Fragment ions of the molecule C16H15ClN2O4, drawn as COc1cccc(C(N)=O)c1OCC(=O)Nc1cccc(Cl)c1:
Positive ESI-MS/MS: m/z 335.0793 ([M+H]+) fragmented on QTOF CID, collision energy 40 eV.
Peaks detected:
Tall [>30%]: [151.0399, 140.0271]
Medium [5-30%]: [133.0528, 136.0168]
Short [<5%]: [77.0391, 93.0341, 108.0214]
CCS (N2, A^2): 178.8
